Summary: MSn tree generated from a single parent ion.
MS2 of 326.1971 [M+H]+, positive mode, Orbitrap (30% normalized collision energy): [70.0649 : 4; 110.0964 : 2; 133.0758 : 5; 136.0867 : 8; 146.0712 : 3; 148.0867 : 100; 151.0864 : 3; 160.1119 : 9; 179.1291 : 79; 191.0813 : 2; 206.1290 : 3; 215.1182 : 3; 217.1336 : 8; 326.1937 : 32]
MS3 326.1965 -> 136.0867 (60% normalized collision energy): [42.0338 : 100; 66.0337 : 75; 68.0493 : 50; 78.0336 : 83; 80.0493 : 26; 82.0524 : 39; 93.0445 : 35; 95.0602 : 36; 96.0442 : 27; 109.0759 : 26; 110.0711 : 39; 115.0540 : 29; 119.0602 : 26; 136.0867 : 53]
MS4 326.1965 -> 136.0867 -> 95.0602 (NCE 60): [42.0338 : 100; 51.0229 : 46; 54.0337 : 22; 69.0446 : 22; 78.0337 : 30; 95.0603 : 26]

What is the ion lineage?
C18H24N5O+ -(C11H14N2O)-> C7H10N3+ -(C2H3N)-> C5H7N2+
Question: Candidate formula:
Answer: C18H23N5O
Question: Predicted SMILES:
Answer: Cc1cc(C)cc(NC(=O)N(C)C2CN(c3ccc(C)nn3)C2)c1
